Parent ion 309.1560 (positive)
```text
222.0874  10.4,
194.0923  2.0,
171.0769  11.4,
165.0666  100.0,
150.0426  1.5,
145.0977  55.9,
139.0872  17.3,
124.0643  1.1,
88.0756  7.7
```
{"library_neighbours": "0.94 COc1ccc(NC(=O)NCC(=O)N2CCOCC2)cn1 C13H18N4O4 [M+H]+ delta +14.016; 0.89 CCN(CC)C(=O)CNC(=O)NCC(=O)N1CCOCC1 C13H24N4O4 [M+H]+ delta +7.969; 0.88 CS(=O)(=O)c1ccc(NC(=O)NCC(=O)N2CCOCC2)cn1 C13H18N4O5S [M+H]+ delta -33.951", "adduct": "[M+H]+", "candidate_formulas": "C14H20N4O4 (+0.9 ppm), C12H22F2N4OS (+1.6 ppm), C16H27Cl2F (+4.3 ppm), C13H25ClN2O4 (-5.1 ppm); 24 CHNOPSFCl formulas within 10 ppm", "formula": "C14H20N4O4", "fragments": "222.0874 C10H12N3O3+; 171.0769 C7H11N2O3+; 165.0666 C8H9N2O2+; 145.0977 C6H13N2O2+; 139.0872 C7H11N2O+; 88.0756 C4H10NO+", "groups": "amide, methoxy, urea, pyridine, morpholine", "smiles": "COc1ncc(C)cc1NC(=O)NCC(=O)N1CCOCC1", "name": "3-(2-methoxy-5-methylpyridin-3-yl)-1-[2-(morpholin-4-yl)-2-oxoethyl]urea", "instrument": "Bruker timsTOF Pro 2", "collision_energy": "20 eV", "ccs": "179.4"}
